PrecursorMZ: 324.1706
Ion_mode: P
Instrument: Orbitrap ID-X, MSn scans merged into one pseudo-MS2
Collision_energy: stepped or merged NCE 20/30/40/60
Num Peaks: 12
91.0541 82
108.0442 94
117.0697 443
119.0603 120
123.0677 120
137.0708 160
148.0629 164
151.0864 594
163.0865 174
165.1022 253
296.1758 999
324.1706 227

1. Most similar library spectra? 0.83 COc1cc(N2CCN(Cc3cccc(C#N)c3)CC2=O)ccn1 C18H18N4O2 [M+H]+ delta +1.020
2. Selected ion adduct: [M+H]+
3. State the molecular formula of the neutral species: C19H21N3O2
4. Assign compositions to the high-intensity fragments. 296.1758 C18H22N3O+, 165.1022 C9H13N2O+, 163.0865 C9H11N2O+, 151.0864 C8H11N2O+, 148.0629 C8H8N2O+, 137.0708 C7H9N2O+, 123.0677 C7H9NO+, 117.0697 C9H9+
5. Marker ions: 91.0541 = benzyl/tropylium
6. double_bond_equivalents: 11
7. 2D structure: COc1cc(N2CCN(C3Cc4ccccc4C3)CC2=O)ccn1
